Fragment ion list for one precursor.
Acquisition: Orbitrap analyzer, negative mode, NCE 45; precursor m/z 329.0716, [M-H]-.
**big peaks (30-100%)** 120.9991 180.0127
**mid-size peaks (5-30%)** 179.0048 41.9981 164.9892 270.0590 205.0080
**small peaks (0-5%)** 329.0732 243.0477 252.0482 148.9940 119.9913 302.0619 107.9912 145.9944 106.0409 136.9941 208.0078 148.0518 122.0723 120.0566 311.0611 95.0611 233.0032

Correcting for [M-H]-, the parent compound comes out at 329.0716 + 1.0073 = 330.0789 Da.
With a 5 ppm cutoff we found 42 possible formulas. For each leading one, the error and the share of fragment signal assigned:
C15H14N4O3S +0.7 ppm, 100%
C12H15FN4O4S -2.8 ppm, 100%
C10H15ClN8OS +3.2 ppm, 96%
C9H15N8O2PS +3.8 ppm, 97%
C13H19N2O4PS -4.4 ppm, 97%
Result: C15H14N4O3S (+0.7 ppm, RDBE 11). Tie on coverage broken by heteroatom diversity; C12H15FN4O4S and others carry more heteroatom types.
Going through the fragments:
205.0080 C9H5N2O2S-, loss of C6H8N2O
180.0127 C8H6NO2S-, loss of C7H7N3O
179.0048 C8H5NO2S-, loss of C7H8N3O
164.9892 C7H3NO2S-, loss of C8H10N3O
120.9991 C6H3NS-, loss of C9H10N3O3
41.9981 CNO-, loss of C14H13N3O2S; cyanate
Parts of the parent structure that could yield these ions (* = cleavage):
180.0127 *c1cc2sc(C(=O)OC)cc2[nH]1
179.0048 *c1cc2sc(C(=O)OC)cc2[nH]1
164.9892 *OC(=O)c1cc2[nH]c(*)cc2s1
120.9991 *c1cc2sc(*)cc2[nH]1
These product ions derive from COC(=O)c1cc2[nH]c(C(=O)N3Cc4cnn(C)c4C3)cc2s1, molecular formula C15H14N4O3S.
